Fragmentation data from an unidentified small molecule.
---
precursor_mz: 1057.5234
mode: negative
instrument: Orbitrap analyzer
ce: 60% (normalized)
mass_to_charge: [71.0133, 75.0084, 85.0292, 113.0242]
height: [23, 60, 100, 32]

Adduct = [M-H]-
Neutral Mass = 1058.5298
Precursor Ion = C52H81O22-
Fragments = 113.0242 C5H5O3-, 85.0292 C4H5O2-, 75.0084 C2H3O3-
Diagnostic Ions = 113.0242 = hexuronic-acid or hexose ring fragment
Formula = C52H82O22
Rdbe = 12
Class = Lipids and lipid-like molecules > Prenol lipids > Terpene glycosides
Groups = carboxylic acid; ester; alcohol; glycoside
Smiles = CC1OC(OC2C(OC(=O)C34CCC(C)(C)CC3C3=CCC5C6(C)CCC(OC7OC(C(=O)O)C(O)C(O)C7O)C(C)(C)C6CCC5(C)C3(C)CC4O)OC(CO)C2O)C(O)C(O)C1OC1OCC(O)C(O)C1O
